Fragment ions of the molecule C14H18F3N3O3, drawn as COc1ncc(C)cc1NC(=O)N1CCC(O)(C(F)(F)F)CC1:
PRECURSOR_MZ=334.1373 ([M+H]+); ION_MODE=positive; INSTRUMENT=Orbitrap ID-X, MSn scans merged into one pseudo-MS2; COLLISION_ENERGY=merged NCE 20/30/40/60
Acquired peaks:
51.0229 (0.04)
52.0307 (0.07)
67.0416 (0.12)
78.0338 (0.07)
79.0416 (0.10)
80.0494 (0.03)
94.0525 (0.10)
96.0444 (0.09)
105.0447 (0.14)
106.0525 (0.07)
121.0396 (0.04)
150.0424 (0.60)
151.0502 (0.03)
165.0659 (1.00)
170.0787 (0.08)
334.1371 (0.16)
